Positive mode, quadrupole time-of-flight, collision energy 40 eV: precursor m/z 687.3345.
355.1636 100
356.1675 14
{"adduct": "[2M+Na]+", "formula": "C18H24N2O4"}
